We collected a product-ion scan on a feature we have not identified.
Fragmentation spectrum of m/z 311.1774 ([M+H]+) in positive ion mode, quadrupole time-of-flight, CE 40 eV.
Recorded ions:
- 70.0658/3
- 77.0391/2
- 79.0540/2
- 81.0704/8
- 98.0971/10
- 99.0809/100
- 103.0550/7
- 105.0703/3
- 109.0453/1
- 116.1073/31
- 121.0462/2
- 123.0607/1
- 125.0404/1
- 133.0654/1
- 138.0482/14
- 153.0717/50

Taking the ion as [M+H]+, the neutral mass is 311.1774 - 1.0073 = 310.1701 Da.
Of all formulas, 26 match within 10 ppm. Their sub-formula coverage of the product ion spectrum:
C13H24F2N2O4 -0.9 ppm, 96%
C16H23FN2O3 +2.7 ppm, 100%
C12H22N8S +4.2 ppm, 98%
C16H26N2O2S -4.4 ppm, 98%
C19H22N2O2 +6.4 ppm, 98%
Coverage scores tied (C16H23FN2O3, C12H22N8S); formula set to C16H23FN2O3 (+2.7 ppm, RDBE 6).
The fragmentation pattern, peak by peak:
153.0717 C9H10FO+, loss of C7H14N2O2
138.0482 C8H7FO+, loss of C8H17N2O2
116.1073 C6H14NO+, loss of C10H10FNO2
99.0809 C6H11O+, loss of C10H13FN2O2
98.0971 C6H12N+, loss of C10H12FNO3
81.0704 C6H9+, loss of C10H15FN2O3
Fragment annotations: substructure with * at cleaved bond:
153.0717 *C(C)c1ccc(F)c(OC)c1
116.1073 *NC(C)C1CCCO1
99.0809 *C(C)C1CCCO1
What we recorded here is 1-[1-(4-fluoro-3-methoxyphenyl)ethyl]-3-[1-(oxolan-2-yl)ethyl]urea, with formula C16H23FN2O3 and SMILES COc1cc(C(C)NC(=O)NC(C)C2CCCO2)ccc1F.
